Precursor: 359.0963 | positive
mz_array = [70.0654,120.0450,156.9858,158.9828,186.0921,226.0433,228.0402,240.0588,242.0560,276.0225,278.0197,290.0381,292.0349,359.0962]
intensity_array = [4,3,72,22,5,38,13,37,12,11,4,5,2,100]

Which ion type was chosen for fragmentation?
[M+H]+
Neutral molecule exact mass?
358.0884
Formula:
C19H16ClFN2O2
Annotate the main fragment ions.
240.0588 C12H12ClFNO+, 226.0433 C11H10ClFNO+, 156.9858 C7H3ClFO+
What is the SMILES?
c12ccccc1oc(C1CCCCN1C(=O)c1ccc(Cl)cc1F)n2
MS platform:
Bruker timsTOF Pro 2
Which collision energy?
20 eV
CCS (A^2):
181.8
